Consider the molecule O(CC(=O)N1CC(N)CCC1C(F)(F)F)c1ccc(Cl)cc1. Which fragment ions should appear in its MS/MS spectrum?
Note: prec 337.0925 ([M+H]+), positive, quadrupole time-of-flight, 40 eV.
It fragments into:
# mass, I
77.0393, 16
96.0815, 11
111.0001, 53
113.0159, 48
141.0106, 100
152.0686, 34
164.0687, 17
193.0712, 9
